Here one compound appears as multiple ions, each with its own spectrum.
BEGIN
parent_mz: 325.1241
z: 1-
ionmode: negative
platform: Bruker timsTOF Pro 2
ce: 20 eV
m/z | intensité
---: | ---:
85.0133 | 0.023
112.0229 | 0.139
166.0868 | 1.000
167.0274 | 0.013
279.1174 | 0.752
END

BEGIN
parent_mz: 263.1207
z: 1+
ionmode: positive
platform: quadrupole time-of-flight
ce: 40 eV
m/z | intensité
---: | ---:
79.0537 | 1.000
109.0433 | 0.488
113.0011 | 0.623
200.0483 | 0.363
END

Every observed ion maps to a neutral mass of 280.1259 from 325.1241 as [M+HCOO]-, 280.1240 from 263.1207 as [M+H-H2O]+.
1. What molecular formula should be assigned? C14H20N2O2S
2. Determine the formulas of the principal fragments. from the [M+HCOO]- precursor, 279.1174 C14H19N2O2S-; 166.0868 C9H12NO2-; 112.0229 C5H6NS-
3. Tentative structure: Cc1ccc(NC(=O)NC2C3CCC(C3)C2CO)s1
